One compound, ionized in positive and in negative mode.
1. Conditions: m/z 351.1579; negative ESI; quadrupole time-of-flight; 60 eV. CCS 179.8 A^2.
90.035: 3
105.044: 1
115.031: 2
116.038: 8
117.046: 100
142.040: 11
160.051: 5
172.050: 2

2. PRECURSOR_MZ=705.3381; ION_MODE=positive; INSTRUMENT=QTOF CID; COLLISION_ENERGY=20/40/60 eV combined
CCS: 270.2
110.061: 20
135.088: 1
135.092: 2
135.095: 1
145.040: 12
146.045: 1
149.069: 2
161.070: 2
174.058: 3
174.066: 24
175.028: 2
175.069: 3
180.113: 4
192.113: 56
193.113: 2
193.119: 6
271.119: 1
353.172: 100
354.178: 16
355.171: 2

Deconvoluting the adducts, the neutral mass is 352.1652 from 351.1579 as [M-H]-, 352.1654 from 705.3381 as [2M+H]+.
Best-fit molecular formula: C18H20N6O2
Can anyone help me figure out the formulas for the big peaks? from the [M-H]- precursor, 160.051 C8H6N3O-, 142.040 C8H4N3-, 117.046 C7H5N2-, 116.038 C7H4N2-, 90.035 C6H4N-
Translate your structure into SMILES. c1ccc2[nH]cnc2c1C(=O)NCC1CC(=O)N(C)C1c1cnn(C)c1
